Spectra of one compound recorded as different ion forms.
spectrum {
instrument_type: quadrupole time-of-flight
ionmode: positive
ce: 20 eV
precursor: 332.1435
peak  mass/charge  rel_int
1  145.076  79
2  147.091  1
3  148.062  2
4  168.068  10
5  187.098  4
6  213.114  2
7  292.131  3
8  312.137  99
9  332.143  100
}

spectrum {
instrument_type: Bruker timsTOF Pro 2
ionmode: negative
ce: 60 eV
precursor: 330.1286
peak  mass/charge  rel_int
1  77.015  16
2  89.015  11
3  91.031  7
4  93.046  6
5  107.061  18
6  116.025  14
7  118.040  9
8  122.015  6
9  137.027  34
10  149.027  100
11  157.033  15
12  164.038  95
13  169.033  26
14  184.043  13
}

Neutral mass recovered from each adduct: 331.1362 from 332.1435 as [M+H]+; 331.1359 from 330.1286 as [M-H]-.
1. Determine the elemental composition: C15H15F2N7
2. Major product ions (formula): from the [M-H]- precursor, 184.043 C6H4F2N5-, 169.033 C6H3F2N4-, 164.038 C6H3FN5-, 149.027 C6H2FN4-, 107.061 C6H7N2-
3. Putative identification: N-[3-(difluoromethyl)-[1,2,4]triazolo[4,3-b]pyridazin-6-yl]-1-(pyridin-2-yl)pyrrolidin-3-amine
4. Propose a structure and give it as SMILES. FC(F)c1nnc2ccc(NC3CCN(c4ccccn4)C3)nn12
